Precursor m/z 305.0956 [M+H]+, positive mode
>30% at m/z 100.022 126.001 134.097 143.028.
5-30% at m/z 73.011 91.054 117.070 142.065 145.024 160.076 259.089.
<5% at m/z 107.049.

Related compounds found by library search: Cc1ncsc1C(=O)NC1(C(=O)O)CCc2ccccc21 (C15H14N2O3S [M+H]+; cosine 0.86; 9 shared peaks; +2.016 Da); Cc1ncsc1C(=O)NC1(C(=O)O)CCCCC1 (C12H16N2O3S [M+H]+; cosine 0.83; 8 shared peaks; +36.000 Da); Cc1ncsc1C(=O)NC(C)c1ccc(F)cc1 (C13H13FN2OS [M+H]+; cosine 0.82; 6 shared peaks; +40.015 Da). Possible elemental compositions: C15H16N2O3S (+0.5 ppm), C18H12F4 (+2.7 ppm), C12H17ClF4O2 (+9.9 ppm); 60 CHNOPSFCl formulas within 10 ppm. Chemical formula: C15H16N2O3S. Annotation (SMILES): CCC(NC(=O)c1scnc1C)(C(=O)O)c1ccccc1. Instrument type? Bruker timsTOF Pro 2. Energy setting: 40 eV. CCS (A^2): 172.0.
